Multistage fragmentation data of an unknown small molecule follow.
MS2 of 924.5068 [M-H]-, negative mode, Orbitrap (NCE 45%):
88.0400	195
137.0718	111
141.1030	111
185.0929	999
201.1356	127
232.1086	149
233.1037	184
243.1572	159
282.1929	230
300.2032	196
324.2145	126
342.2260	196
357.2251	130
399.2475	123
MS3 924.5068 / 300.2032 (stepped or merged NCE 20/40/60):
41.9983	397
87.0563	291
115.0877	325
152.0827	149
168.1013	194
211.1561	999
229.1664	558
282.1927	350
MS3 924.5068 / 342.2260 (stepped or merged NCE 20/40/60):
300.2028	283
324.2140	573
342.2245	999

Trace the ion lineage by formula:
C43H66N13O10-, minus C29H38N6O7 gives C14H28N7O3-
{"formula": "C43H67N13O10", "class": "Polypeptides", "smiles": "CCC(C)C(NC(=O)C(Cc1ccc(O)cc1)NC(=O)C(NC(=O)C(CCCN=C(N)N)NC(=O)CNC)C(C)C)C(=O)NC(Cc1cnc[nH]1)C(=O)N1CCCC1C(=O)NC(C)C(=O)O"}
